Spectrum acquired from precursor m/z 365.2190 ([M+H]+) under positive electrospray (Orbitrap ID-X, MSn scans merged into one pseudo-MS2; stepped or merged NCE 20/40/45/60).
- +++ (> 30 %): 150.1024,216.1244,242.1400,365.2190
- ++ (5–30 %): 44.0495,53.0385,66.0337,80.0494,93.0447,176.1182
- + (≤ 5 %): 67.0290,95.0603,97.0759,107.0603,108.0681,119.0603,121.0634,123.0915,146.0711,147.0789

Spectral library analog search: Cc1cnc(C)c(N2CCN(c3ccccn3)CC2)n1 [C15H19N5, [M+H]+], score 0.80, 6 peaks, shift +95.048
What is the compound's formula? C19H24N8
Top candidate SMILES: Cc1cc(C)n(-c2cc(N3CCN(c4ncnc(C)c4C)CC3)ncn2)n1
Identify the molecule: 4-(3,5-dimethyl-1H-pyrazol-1-yl)-6-[4-(5,6-dimethylpyrimidin-4-yl)piperazin-1-yl]pyrimidine
